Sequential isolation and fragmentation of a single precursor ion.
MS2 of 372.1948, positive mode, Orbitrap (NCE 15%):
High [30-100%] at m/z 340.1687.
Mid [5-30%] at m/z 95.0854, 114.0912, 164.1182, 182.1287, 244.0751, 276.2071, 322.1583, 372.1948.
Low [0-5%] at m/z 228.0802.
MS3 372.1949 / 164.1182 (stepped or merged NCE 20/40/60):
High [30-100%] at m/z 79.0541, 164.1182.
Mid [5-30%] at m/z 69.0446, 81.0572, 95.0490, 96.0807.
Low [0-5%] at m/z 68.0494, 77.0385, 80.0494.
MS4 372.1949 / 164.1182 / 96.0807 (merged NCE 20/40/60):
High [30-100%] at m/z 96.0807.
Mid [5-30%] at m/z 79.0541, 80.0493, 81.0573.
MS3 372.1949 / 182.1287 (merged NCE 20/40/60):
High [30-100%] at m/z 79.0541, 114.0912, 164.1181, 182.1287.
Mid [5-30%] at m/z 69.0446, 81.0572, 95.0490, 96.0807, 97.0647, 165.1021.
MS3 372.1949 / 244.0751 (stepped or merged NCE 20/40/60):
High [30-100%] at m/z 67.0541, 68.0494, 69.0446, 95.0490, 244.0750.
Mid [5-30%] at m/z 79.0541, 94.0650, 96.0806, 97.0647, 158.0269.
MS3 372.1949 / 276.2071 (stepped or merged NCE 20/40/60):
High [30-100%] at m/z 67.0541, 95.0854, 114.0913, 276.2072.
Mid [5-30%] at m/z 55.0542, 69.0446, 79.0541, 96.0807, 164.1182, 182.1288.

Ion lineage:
C17H30N3O4S+, minus C8H16O4S gives C9H14N3+, minus C3H4N2 gives C6H10N+
C17H30N3O4S+, minus C8H14O3S gives C9H16N3O+
C17H30N3O4S+, minus C8H16O gives C9H14N3O3S+
Adduct: [M+H]+
Formula: C17H29N3O4S
Smiles: COC1(CS(=O)(=O)NC2CC(Cn3cccn3)CC2O)CCCCC1
